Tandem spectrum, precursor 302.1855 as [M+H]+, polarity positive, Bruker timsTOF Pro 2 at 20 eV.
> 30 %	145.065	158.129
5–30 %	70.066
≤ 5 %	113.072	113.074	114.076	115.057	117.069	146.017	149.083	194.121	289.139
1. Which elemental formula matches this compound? C17H23N3O2
2. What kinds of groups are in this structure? secondary amine, urea, benzene ring, pyrrolidine, furan
3. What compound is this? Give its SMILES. CCNC(=O)N1CCC(NC(C)c2cc3ccccc3o2)C1
